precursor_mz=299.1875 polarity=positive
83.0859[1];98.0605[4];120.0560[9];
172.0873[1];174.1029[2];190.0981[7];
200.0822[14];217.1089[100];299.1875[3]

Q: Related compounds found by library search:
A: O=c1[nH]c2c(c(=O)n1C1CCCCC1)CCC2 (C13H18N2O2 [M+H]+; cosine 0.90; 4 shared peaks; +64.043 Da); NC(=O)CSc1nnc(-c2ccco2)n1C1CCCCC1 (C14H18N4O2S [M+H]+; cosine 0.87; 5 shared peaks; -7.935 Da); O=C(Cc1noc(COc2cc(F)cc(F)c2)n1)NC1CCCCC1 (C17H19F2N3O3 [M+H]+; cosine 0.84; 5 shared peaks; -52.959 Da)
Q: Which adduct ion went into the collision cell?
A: [M+H]+
Q: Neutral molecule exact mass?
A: 298.1794
Q: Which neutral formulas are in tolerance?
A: C9H24ClFN8 (+1.9 ppm), C15H27N2O2P (-2.7 ppm), C17H22N4O (+2.9 ppm), C16H27ClN2O (-3.2 ppm), C9H26N6O3S (+5.1 ppm); 16 CHNOPSFCl formulas within 10 ppm
Q: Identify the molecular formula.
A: C17H22N4O
Q: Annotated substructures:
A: pyridine, pyrimidine
Q: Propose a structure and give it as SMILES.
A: Cc1nc(-c2ccc(NC3CCCCC3)nc2)[nH]c(=O)c1C
Q: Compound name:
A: 2-[6-(cyclohexylamino)pyridin-3-yl]-5,6-dimethyl-3,4-dihydropyrimidin-4-one
Q: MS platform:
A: Bruker timsTOF Pro 2
Q: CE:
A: 40 eV
Q: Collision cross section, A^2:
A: 179.0
